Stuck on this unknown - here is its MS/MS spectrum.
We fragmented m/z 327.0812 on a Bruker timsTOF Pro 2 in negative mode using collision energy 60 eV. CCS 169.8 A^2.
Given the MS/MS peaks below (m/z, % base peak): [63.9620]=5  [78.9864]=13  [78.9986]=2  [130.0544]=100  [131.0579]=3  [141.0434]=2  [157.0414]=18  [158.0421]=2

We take [M-H]-, so the intact neutral weighs 327.0812 + 1.0073 = 328.0885 Da.
My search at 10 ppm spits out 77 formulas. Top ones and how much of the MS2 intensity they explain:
C17H16N2O3S +1.0 ppm, 100%
C14H17FN2O4S -2.5 ppm, 100%
C11H17N6O2PS +4.1 ppm, 100%
Coverage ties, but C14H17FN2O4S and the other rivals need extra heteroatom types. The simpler C17H16N2O3S is right (+1.0 ppm; RDBE 11).
My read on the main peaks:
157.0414 C9H5N2O-, loss of C8H10O2S
130.0544 C8H6N2-, loss of C9H9O3S
78.9864 CH3O2S-, loss of C16H12N2O
63.9620 O2S-, loss of C17H15N2O
Structure: CS(=O)(=O)Cc1ccc(C(=O)Nc2ccc3[nH]ccc3c2)cc1 (C17H16N2O3S).
